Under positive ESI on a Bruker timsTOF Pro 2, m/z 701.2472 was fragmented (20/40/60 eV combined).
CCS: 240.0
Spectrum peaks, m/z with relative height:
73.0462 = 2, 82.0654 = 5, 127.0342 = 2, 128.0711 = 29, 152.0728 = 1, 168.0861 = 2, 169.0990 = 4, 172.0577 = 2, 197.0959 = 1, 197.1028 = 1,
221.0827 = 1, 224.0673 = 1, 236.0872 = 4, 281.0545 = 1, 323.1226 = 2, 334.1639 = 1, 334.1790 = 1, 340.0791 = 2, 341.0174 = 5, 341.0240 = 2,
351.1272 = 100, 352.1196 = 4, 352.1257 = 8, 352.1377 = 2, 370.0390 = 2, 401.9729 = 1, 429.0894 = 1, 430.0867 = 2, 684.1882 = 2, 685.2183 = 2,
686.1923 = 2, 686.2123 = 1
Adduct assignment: [2M+H]+. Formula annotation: C16H16F2N4O3. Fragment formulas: 128.0711 C6H10NO2+; 82.0654 C5H8N+. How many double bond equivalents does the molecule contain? 10. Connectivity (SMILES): O=C(Cc1cc(F)ccc1F)NC1CC(C(=O)O)CC1n1ccnn1.
